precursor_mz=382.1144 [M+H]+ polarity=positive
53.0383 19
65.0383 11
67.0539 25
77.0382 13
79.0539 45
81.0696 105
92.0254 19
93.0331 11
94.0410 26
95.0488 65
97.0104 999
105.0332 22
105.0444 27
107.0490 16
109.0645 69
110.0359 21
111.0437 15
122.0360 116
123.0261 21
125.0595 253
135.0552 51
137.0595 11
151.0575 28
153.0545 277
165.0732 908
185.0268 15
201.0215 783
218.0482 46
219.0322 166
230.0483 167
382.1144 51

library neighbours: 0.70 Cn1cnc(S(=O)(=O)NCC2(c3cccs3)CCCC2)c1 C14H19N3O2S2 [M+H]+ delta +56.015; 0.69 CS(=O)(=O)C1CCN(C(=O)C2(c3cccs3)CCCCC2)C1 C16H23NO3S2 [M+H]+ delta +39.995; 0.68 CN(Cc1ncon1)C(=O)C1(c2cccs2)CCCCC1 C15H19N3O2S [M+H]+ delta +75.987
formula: C18H23NO4S2
fragments: 230.0483 C9H12NO4S+, 201.0215 C8H9O4S+, 165.0732 C10H13S+, 125.0595 C7H9O2+, 97.0104 C5H5S+
rdbe: 8
smiles: C1CCC(CNS(=O)(=O)c2ccc(OC)cc2OC)(c2cccs2)C1
instrument: Orbitrap ID-X
collision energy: stepped or merged NCE 15/20/60
